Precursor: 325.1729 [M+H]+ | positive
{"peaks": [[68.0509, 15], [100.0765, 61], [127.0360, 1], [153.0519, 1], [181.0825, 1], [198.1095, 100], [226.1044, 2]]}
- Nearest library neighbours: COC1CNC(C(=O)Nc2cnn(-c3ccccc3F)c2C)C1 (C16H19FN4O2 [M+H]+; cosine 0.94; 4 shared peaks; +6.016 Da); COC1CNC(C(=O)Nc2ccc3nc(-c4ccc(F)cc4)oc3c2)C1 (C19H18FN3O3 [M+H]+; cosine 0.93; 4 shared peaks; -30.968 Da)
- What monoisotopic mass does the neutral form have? 324.1649
- Formulas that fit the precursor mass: C17H22F2N2O2 (+2.1 ppm), C10H19F3N8O (+6.9 ppm), C12H20F4N6 (-9.1 ppm); 31 CHNOPSFCl formulas within 10 ppm
- what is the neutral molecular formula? C17H22F2N2O2
- Structure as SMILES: COC1CNC(C(=O)N2CCC(c3ccc(F)c(F)c3)CC2)C1
- Instrument: Bruker timsTOF Pro 2
- Energy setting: 40 eV
- Collision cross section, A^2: 178.3
